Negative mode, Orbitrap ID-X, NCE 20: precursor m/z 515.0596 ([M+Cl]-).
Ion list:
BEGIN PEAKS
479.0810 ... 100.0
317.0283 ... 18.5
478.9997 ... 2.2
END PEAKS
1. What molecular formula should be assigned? C21H20O13
2. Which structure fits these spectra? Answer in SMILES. O=c1c(O)c(-c2ccc(O)c(O)c2)oc2cc(OC3OC(CO)C(O)C(O)C3O)c(O)c(O)c12
3. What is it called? Quercetagitrin
4. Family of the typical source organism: Asteraceae
